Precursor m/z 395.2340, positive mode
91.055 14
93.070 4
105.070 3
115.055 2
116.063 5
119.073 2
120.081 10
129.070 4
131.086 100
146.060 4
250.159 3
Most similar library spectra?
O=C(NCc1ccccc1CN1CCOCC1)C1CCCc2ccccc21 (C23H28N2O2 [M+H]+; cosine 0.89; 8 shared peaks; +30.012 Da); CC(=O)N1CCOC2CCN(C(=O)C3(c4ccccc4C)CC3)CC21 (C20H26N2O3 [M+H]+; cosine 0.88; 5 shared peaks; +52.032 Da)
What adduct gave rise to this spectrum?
[M+H]+
exact_mass_neutral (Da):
394.2256
Best-fit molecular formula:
C24H30N2O3
Diagnostic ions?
91.055 = benzyl/tropylium
Connectivity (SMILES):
C1COCCC1OCc1ccc(CNC(=O)NCc2ccc(C3CC3)cc2)cc1
Which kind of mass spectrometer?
Bruker timsTOF Pro 2
CE:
40 eV
Collision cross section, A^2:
209.4
